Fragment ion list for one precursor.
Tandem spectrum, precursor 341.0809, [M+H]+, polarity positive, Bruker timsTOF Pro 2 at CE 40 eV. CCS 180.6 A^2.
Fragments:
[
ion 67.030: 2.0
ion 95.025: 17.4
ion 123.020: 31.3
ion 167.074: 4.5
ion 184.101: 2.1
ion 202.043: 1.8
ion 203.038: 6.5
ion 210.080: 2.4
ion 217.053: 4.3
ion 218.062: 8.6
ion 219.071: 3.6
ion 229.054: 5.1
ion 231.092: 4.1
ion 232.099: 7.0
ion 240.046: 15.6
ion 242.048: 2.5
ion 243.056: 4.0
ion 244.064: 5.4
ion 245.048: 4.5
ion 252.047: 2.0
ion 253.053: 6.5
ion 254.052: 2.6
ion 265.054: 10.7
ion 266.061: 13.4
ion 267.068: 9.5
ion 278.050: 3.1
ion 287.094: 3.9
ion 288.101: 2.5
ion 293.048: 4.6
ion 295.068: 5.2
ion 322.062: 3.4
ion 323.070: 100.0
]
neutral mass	340.0727
precursor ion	C17H14ClN4O2+
fragments	323.070 C17H12ClN4O+; 229.054 C13H10ClN2+; 167.074 C12H9N+; 123.020 C5H3N2O2+; 95.025 C4H3N2O+
neutral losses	H2O (water) to 323.070
formula	C17H13ClN4O2
smiles	O=C(Nc1ccc(Cl)cc1Nc1ccccc1)c1ccc(=O)[nH]n1
